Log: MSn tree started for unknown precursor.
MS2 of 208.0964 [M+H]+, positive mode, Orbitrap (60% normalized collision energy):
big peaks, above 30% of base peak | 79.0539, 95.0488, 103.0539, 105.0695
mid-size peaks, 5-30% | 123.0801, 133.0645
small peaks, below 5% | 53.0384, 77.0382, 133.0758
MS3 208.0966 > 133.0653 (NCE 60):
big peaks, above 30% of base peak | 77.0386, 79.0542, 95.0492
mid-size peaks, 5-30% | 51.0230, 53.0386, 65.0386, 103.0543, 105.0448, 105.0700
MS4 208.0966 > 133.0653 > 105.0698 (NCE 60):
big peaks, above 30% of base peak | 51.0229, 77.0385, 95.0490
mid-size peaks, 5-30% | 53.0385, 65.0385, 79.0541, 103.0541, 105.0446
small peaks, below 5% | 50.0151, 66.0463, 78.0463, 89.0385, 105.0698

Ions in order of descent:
C11H14NO3+ -(C2H5NO2)-> C9H9O+ -(CO)-> C8H9+
formula	C11H13NO3
name	3,5-dimethylbenzoic acid glycine
smiles	Cc1cc(C)cc(C(=O)NCC(=O)O)c1
